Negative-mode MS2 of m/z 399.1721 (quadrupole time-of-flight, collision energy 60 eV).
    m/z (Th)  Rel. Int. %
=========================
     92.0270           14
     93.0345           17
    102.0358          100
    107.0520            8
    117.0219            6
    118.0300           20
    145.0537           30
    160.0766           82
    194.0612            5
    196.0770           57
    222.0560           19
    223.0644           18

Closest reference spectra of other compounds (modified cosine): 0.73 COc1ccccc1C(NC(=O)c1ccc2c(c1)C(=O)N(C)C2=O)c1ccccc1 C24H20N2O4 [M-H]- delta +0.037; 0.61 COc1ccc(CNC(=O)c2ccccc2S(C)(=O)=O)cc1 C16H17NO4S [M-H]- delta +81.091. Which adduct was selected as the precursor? [M-H]-. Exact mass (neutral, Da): 400.1787. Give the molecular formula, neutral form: C25H24N2O3. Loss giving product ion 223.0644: C11H14NO. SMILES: C1CC(=O)N(C)c2ccc(C(=O)NC(c3ccccc3)c3cccc(OC)c3)cc21.
